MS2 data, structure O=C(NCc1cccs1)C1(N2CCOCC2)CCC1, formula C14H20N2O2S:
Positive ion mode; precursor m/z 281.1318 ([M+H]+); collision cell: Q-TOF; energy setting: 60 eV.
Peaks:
|peak|MZ|I %|Annotation|
|-----|-----|-----|-----|
|1|68.050|2|C4H6N+|
|2|77.039|6|C6H5+|
|3|82.066|3|C5H8N+|
|4|84.081|7|C5H10N+|
|5|97.011|23|C5H5S+|
|6|112.076|100|C6H10NO+|
|7|140.108|33|C8H14NO+|
